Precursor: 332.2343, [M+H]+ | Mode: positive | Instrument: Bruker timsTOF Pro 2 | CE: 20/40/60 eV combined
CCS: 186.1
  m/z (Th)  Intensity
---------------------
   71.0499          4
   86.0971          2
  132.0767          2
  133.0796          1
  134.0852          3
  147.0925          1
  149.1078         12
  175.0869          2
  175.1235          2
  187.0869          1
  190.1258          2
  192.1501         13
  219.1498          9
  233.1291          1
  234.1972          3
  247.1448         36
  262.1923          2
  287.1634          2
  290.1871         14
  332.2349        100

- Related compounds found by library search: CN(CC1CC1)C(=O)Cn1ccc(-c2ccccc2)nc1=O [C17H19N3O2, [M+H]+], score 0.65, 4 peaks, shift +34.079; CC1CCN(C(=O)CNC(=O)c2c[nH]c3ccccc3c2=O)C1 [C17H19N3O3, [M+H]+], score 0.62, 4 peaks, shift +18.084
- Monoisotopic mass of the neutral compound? 331.2260
- Formula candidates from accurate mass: C19H29N3O2 (+3.2 ppm), C14H30ClN7 (+5.7 ppm), C14H27F2N7 (-7.8 ppm), C12H26FN9O (+7.8 ppm); 13 CHNOPSFCl formulas within 10 ppm
- What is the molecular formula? C19H29N3O2
- Determine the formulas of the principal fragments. 290.1871 C16H24N3O2+; 247.1448 C14H19N2O2+; 192.1501 C11H18N3+
- Which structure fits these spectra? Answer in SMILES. Cc1cc(NC(=O)C2CCCO2)cc(N2CCN(C(C)C)CC2)c1
